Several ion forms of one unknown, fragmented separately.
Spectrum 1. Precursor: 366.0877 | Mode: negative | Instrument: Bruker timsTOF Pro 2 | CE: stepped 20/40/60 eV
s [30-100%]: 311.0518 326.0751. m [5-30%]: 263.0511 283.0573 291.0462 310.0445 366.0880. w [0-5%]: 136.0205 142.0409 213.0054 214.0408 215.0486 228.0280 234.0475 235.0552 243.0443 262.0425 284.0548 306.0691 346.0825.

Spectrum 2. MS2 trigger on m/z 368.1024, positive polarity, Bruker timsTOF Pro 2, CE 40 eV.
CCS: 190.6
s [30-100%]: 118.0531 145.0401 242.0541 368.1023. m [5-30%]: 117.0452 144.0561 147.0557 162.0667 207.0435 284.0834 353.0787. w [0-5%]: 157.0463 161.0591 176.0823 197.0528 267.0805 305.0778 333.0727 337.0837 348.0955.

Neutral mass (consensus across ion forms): 367.0950 from 366.0877 as [M-H]-, 367.0951 from 368.1024 as [M+H]+
What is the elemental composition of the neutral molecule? C17H13F4N3O2. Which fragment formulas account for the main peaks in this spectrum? from the [M-H]- precursor, 346.0825 C17H11F3N3O2-, 326.0751 C17H10F2N3O2-, 311.0518 C16H7F2N3O2-, 310.0445 C16H6F2N3O2-. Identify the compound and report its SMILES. COc1ccc(C(NC(=O)c2ccc3nccn3c2)C(F)(F)F)cc1F. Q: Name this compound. N-[(1R)-2,2,2-trifluoro-1-(3-fluoro-4-methoxyphenyl)ethyl]imidazo[1,2-a]pyridine-6-carboxamide.
